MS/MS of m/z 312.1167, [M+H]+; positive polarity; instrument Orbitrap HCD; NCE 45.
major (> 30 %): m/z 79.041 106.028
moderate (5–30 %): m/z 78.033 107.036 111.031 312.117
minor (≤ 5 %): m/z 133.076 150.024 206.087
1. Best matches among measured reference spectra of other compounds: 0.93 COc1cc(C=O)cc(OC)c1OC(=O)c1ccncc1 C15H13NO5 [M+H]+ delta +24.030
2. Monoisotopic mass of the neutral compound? 311.1092
3. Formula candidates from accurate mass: C17H17N3OS (+0.6 ppm), C14H18FN3O2S (-3.1 ppm), C14H15F2N3O3 (+4.1 ppm); 19 CHNOPSFCl formulas within 5 ppm
4. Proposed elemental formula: C17H17N3OS
5. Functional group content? amide, nitrile, pyridine, thiophene
6. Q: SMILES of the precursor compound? CCC1CCc2c(sc(NC(=O)c3ccncc3)c2C#N)C1
